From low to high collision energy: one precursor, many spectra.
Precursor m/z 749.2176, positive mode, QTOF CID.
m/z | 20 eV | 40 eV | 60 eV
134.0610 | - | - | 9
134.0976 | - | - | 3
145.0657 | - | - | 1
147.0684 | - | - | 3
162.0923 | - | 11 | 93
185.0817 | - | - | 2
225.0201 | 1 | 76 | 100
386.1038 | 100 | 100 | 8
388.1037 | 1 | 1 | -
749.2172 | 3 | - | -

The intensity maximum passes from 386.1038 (C18H21NNaO5S+) at low energy to 225.0201 (C8H10NaO4S+) at high energy.
So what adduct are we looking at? [2M+Na]+
Which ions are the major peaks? 386.1038 C18H21NNaO5S+; 225.0201 C8H10NaO4S+; 162.0923 C10H12NO+
Q: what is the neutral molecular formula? C18H21NO5S
Structural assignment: c1(C)ccc2c(c1)OC(C)CN2S(=O)(=O)c1cc(OC)ccc1OC
